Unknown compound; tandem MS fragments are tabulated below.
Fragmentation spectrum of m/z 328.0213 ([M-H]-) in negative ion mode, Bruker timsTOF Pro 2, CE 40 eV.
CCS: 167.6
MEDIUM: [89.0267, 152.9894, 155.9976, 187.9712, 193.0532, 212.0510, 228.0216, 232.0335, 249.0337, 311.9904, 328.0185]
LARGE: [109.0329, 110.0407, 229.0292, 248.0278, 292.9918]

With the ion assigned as [M-H]-, the free molecule has mass 328.0213 + 1.0073 = 329.0286.
A 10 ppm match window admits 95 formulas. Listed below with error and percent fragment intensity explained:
C13H13FNO4PS -0.4 ppm, 100%
C14H13ClFNO3S -0.9 ppm, 100%
C11H7F3N5O2P -1.1 ppm, 100%
C12H9F2N3O4S +1.2 ppm, 100%
While C14H13ClFNO3S and C11H7F3N5O2P explain an equal share of the peaks, the assignment goes to C14H13ClFNO3S (-0.9 ppm, RDBE 8).
The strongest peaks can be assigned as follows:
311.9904 C13H8ClFNO3S-, loss of CH4
292.9918 C13H8ClNO3S-, loss of CH4F
110.0407 C6H5FN-, loss of C8H7ClO3S
89.0267 C6H3N-, loss of C8H9ClFO3S
Product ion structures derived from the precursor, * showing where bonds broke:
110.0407 *Nc1ccccc1F
89.0267 *Nc1ccccc1*
Output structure COc1cc(C)c(Cl)cc1S(=O)(=O)Nc1ccccc1F, formula C14H13ClFNO3S.
